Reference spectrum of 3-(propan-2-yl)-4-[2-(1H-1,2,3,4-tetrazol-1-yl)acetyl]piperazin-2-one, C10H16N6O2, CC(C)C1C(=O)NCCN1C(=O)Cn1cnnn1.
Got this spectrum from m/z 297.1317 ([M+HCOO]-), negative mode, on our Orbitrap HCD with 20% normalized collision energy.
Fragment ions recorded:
S (above 30% of base peak): 251.126 [C10H15N6O2-],44.998,223.120 [C10H15N4O2-] | M (5-30%): 141.103 [C7H13N2O-],196.109,169.098 [C8H13N2O2-],98.036 | W (below 5%): 137.071 [C7H9N2O-],181.098 [C9H13N2O2-]
